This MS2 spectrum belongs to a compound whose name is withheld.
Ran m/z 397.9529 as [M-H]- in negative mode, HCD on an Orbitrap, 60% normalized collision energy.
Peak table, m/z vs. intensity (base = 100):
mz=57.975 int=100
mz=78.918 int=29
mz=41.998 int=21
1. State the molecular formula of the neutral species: C15H14BrNO3S2
2. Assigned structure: CC(C)C(C(=O)O)N1C(=O)C(=Cc2ccc(Br)cc2)SC1=S
3. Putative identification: BH3I-1
